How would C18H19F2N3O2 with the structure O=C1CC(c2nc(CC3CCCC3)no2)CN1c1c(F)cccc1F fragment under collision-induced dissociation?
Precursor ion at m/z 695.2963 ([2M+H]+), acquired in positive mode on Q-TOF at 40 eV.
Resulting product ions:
[125.107:23] = C7H13N2+
[126.094:5]
[179.121:34]
[207.112:80] = C11H15N2O2+
[224.049:4]
[224.052:4]
[348.151:100] = C18H20F2N3O2+
CCS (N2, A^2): 260.2
